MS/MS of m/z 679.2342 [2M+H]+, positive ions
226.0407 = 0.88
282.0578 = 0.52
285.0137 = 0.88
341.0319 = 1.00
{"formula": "C16H19ClFN3O2", "precursor_ion": "C32H39Cl2F2N6O4+", "smiles": "CCn1cc(CN(CCO)C(=O)Cc2c(F)cccc2Cl)cn1", "instrument": "Bruker timsTOF Pro 2", "collision_energy": "60 eV", "ccs": "237.1"}
